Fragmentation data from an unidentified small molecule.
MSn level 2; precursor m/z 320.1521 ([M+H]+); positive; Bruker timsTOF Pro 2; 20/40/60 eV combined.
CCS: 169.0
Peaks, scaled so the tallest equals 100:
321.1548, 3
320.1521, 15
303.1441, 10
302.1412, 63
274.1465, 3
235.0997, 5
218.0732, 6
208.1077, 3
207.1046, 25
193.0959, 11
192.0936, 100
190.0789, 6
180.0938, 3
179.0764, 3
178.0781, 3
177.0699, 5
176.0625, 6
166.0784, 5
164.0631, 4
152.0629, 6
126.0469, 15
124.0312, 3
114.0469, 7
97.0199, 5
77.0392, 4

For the [M+H]+ case the neutral comes to 320.1521 - 1.0073 = 319.1448 Da.
34 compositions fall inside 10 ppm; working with C15H18FN5O2 (+1.2 ppm; RDBE 9).
Which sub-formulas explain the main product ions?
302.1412 C15H17FN5O+, loss of water (H2O)
192.0936 C10H11FN3+, loss of C5H8N2O2
190.0789 C10H9FN3+, loss of C5H10N2O2
126.0469 C5H5FN3+, loss of C10H14N2O2
114.0469 C4H5FN3+, loss of C11H14N2O2
Structure: o1nc(C2CC2)nc1CC1(O)CCCN(c2ncc(F)cn2)C1 (C15H18FN5O2).
